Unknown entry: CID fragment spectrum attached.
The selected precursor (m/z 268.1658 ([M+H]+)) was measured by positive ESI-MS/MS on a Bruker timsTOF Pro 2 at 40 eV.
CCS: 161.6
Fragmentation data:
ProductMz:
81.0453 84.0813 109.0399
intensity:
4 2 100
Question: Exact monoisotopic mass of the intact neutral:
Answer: 267.1583
Question: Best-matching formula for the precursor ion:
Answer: C13H22N3O3+
Question: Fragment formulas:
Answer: 109.0399 C5H5N2O+; 81.0453 C4H5N2+
Question: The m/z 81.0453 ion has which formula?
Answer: C4H5N2+
Question: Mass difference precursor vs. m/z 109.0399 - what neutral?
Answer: C8H17NO2
Question: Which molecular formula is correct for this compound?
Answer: C13H21N3O3
Question: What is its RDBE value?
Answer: 5
Question: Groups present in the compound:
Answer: amide; methoxy; morpholine; imidazole
Question: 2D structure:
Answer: COCC1CN(C(=O)c2cn(C)cn2)CC(C)(C)O1
